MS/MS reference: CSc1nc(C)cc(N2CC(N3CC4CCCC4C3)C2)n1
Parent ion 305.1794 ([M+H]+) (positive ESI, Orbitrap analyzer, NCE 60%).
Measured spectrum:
(168.059, 100) (C7H10N3S+) | (124.112, 40) (C8H14N+) | (139.032, 32) (C6H7N2S+) | (136.112, 15) (C9H14N+) | (196.091, 13) (C9H14N3S+) | (81.069, 12) (C6H9+) | (150.102, 11) (C8H12N3+) | (150.128, 10) (C10H16N+) | (194.075, 9) (C9H12N3S+) | (120.055, 8) (C6H6N3+) | (180.059, 8) (C8H10N3S+) | (95.085, 8) (C7H11+) | (182.075, 7) (C8H12N3S+)
